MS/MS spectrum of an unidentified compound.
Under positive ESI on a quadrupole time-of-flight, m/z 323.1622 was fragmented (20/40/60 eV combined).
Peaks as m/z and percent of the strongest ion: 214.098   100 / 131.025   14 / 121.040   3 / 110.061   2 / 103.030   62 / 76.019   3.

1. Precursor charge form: [M+H]+
2. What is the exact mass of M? 322.1542
3. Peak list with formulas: 214.098 C12H12N3O+, 131.025 C7H3N2O+, 103.030 C6H3N2+
4. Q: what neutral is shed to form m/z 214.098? C5H7N3
5. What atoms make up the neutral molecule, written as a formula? C17H18N6O
6. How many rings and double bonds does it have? 12
7. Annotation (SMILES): N#Cc1ccc(C(=O)N2CCCC2Cn2cc(C3CC3)nn2)nc1
